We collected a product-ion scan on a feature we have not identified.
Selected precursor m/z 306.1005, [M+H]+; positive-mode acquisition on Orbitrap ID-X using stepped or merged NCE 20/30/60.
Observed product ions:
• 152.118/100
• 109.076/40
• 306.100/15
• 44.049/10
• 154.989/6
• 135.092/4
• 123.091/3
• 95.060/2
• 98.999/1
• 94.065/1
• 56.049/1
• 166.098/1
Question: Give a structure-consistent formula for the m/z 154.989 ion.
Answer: C7H4ClO2+
Question: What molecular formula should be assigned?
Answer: C15H16ClN3O2
Question: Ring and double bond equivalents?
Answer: 9
Question: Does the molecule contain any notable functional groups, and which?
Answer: amide; phenol; benzene ring; pyrazole; aryl chloride
Question: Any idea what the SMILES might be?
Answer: Cn1ncc2c1CCCN(C(=O)c1ccc(Cl)cc1O)C2
